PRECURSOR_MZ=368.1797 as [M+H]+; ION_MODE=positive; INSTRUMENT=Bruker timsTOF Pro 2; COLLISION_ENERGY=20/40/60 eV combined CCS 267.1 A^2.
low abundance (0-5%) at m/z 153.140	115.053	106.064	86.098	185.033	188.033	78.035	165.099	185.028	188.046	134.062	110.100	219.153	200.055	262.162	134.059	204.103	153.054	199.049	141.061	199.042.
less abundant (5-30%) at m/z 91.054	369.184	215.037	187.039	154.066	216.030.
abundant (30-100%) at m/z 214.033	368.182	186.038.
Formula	C21H25N3OS
Smiles	CCN1CCC2CCC(C1)N2C(=O)c1ccc(Sc2ccccn2)cc1
